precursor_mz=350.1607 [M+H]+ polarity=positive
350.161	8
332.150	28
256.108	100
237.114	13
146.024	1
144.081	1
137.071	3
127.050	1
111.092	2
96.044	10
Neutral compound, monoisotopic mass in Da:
349.1539
Possible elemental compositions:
C11H20F5N5O2 (-0.8 ppm), C19H19N5O2 (-1.3 ppm), C14H22F3N5S (-3.9 ppm); 27 CHNOPSFCl formulas within 5 ppm
Identify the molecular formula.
C19H19N5O2
The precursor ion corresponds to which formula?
C19H20N5O2+
Major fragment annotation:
332.150 C19H18N5O+, 256.108 C14H14N3O2+, 137.071 C7H9N2O+
SMILES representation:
CCn1nc(C)cc1C(=O)Nc1cccc(C(=O)Nc2ccccn2)c1
Instrument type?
Orbitrap ID-X
Collision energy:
30% (normalized)
